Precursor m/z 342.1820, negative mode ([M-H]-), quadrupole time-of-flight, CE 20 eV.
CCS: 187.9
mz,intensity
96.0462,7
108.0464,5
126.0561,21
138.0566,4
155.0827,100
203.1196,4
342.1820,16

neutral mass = 343.1896
formula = C19H25N3O3
fragments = 155.0827 C7H11N2O2-; 126.0561 C6H8NO2-; 96.0462 C5H6NO-
rdbe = 9
smiles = O1CC(=O)NC12CCN(C(=O)NCC1CC(c3ccccc3)C1)CC2
name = 3-oxo-N-[(3-phenylcyclobutyl)methyl]-1-oxa-4,8-diazaspiro[4.5]decane-8-carboxamide
